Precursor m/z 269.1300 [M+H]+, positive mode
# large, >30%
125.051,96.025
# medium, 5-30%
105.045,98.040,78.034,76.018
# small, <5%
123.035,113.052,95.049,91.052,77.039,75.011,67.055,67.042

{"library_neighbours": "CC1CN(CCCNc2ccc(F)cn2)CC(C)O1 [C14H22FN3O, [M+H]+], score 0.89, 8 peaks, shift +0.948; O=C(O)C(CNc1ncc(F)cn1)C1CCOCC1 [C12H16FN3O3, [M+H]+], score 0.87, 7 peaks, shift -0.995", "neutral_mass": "268.1223", "candidate_formulas": "C13H17FN2O3 (+1.5 ppm), C11H14F2N6 (-7.7 ppm), C13H17F5 (-8.6 ppm), C11H17ClN6 (+9.0 ppm), C21H16 (-9.2 ppm); 20 CHNOPSFCl formulas within 10 ppm", "formula": "C13H17FN2O3", "smiles": "N(CC(C(=O)O)C1CCOCC1)c1ncccc1F", "instrument": "Bruker timsTOF Pro 2", "collision_energy": "60 eV", "ccs": "157.9"}
